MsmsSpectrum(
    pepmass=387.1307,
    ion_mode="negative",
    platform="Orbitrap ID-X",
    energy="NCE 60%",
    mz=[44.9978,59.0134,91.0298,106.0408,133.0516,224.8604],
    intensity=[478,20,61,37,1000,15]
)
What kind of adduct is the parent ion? [M+HCOO]-
Best-fit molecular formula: C17H18N4O4
Annotated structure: Nc1ncnc2c1ccn2C1OC(C(O)c2ccccc2)C(O)C1O
